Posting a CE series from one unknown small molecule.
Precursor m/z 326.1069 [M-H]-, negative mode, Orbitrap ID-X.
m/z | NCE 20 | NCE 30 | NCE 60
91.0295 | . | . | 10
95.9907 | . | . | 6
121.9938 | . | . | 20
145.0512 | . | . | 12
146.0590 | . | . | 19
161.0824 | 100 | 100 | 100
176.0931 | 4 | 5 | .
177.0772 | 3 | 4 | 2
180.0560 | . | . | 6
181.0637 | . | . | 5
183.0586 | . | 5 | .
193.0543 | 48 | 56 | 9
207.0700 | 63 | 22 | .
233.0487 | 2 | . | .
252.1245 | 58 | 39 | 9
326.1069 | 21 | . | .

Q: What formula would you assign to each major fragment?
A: 207.0700 C9H11N4S-, 193.0543 C8H9N4S-, 161.0824 C8H9N4-, 146.0590 C7H6N4-, 145.0512 C7H5N4-
Q: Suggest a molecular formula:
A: C16H17N5OS
Q: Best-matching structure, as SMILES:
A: CC(C)c1nnc2ccc(SCC(=O)Nc3ccccc3)nn12
